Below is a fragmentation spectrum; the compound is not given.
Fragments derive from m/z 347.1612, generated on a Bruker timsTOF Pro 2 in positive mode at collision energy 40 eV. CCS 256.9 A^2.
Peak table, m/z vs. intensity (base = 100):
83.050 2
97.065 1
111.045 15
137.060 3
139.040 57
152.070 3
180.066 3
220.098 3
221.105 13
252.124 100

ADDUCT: [M+H]+
FORMULA: C18H22N2O5
SMILES: COCc1ccc(C(=O)N2CC(OC)CC2COc2cccnc2)o1
